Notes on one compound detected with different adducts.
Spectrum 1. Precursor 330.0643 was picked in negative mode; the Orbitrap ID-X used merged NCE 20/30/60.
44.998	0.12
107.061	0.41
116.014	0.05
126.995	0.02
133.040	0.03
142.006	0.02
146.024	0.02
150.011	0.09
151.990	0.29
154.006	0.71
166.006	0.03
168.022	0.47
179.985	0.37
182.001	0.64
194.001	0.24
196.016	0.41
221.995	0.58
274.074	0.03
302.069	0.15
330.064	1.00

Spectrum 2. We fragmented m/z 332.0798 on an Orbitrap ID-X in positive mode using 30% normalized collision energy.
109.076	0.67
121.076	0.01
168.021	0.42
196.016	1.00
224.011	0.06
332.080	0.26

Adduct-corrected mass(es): 331.0716 from 330.0643 as [M-H]-; 331.0725 from 332.0798 as [M+H]+.
Formula	C16H14ClN3O3
Fragments	from the [M-H]- precursor, 221.995 C10H5ClNO3-; 196.016 C9H7ClNO2-; 182.001 C8H5ClNO2-; 168.022 C8H7ClNO-; 154.006 C7H5ClNO-
Smiles	Cc1ccncc1NC(=O)CN1C(=O)COc2ccc(Cl)cc21
